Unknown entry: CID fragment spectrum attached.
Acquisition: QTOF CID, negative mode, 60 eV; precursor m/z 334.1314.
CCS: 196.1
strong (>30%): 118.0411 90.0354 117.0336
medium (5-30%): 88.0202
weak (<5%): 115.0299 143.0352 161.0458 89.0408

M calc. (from [M-H]-): 334.1314 + 1.0073 = 335.1387 Da
Within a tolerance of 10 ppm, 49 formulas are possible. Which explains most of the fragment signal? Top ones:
C18H17N5O2 +1.3 ppm, 100%
C13H18ClN9 +3.9 ppm, 100%
C16H16F3N5 +8.6 ppm, 100%
Coverage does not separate C18H17N5O2 from C13H18ClN9; the formula is C18H17N5O2 (+1.3 ppm, RDBE 13).
Subformula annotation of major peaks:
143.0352 C7H3N4-, loss of C11H13NO2
118.0411 C6H4N3-, loss of C12H12N2O2
117.0336 C8H5O-, loss of C10H11N5O
90.0354 C6H4N-, loss of C12H12N4O2
88.0202 C6H2N-, loss of C12H14N4O2
Matched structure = N-[(4-cyclopropaneamidophenyl)methyl]-1H-1,2,3-benzotriazole-5-carboxamide, C18H17N5O2, O=C(NCc1ccc(NC(=O)C2CC2)cc1)c1ccc2[nH]nnc2c1
